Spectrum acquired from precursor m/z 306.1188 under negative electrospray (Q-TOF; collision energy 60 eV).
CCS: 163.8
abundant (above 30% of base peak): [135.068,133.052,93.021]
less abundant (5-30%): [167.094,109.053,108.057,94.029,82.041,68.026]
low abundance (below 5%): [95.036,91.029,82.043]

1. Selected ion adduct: [M-H]-
2. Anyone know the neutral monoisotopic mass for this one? 307.1256
3. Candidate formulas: C11H16F3N5O2 (+1.5 ppm), C8H18ClN9O2 (-3.7 ppm), C17H14FN5 (+9.0 ppm), C10H22N5O2PS (+9.4 ppm); 28 CHNOPSFCl formulas within 10 ppm
4. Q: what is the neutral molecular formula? C11H16F3N5O2
5. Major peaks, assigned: 167.094 C7H11N4O-; 133.052 C6H5N4-; 95.036 C3H3N4-; 94.029 C5H4NO-; 93.021 C3HN4-; 91.029 C5H3N2-; 82.041 C3H4N3-; 68.026 C2H2N3-
6. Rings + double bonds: 5
7. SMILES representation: COC1CC(c2ncn[nH]2)N(C(=O)NC(C)C(F)(F)F)C1
8. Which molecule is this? (2S,4R)-4-methoxy-2-(1H-1,2,4-triazol-5-yl)-N-[(2R)-1,1,1-trifluoropropan-2-yl]pyrrolidine-1-carboxamide
